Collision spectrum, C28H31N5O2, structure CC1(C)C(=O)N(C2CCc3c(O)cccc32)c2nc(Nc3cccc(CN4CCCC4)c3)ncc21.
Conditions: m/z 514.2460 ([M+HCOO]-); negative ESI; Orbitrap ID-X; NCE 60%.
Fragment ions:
peak 44.998 / 5.3
peak 131.050 / 31.6
peak 266.116 / 28.9
peak 298.106 / 3.0
peak 321.158 / 22.2
peak 336.181 / 100.0
